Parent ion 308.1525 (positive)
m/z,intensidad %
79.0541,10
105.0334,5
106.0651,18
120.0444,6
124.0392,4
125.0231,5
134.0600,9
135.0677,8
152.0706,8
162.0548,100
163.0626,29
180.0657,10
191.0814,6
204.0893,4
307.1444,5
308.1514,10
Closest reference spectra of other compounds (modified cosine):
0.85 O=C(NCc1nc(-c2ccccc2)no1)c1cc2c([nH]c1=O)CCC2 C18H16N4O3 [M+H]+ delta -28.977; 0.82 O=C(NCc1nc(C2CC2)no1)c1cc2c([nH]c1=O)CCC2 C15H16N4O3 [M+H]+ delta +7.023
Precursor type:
[M]+
Candidate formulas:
C11H22ClFN6O (+0.9 ppm), C13H26Cl2N4 (-1.3 ppm), C19H20N2O2 (+1.9 ppm), C9H21FN8OS (-4.1 ppm); 15 CHNOPSFCl formulas within 5 ppm
What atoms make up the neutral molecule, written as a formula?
C19H20N2O2
Peak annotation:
191.0814 C10H11N2O2+; 163.0626 C9H9NO2+; 162.0548 C9H8NO2+; 135.0677 C8H9NO+; 134.0600 C8H8NO+; 120.0444 C7H6NO+; 106.0651 C7H8N+; 79.0541 C6H7+
Elucidated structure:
c1ccccc1C1CCN(C(=O)c2cccc3c2OCCN3)C1
Proper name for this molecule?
8-(3-phenylpyrrolidine-1-carbonyl)-3,4-dihydro-2H-1,4-benzoxazine
Instrument:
Orbitrap ID-X
CE:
NCE 20/30/60 merged
